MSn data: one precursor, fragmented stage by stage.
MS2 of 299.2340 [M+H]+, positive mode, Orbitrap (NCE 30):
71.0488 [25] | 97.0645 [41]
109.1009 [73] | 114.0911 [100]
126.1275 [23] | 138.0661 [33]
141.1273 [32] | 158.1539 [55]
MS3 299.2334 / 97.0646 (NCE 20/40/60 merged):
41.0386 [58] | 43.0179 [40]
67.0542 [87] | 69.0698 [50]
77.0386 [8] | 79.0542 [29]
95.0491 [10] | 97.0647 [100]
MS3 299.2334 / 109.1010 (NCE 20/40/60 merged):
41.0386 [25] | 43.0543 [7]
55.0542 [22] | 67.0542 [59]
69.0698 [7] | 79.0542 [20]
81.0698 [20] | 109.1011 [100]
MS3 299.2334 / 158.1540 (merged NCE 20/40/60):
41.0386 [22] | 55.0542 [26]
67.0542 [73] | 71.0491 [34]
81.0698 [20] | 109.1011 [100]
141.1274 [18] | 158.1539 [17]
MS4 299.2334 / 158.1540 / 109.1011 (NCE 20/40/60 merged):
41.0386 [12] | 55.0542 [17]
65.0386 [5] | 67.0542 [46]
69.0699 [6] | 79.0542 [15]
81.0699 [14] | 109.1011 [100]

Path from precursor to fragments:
C16H31N2O3+, minus C10H22N2O2 gives C6H9O+
C16H31N2O3+, minus C8H18N2O3 gives C8H13+
C16H31N2O3+, minus C7H11NO2 gives C9H20NO+, minus CH7NO gives C8H13+
- Give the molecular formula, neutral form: C16H30N2O3
- Tentative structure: CCC1(CC)C(NC(=O)C(N)C2CCOCC2)CC1OC
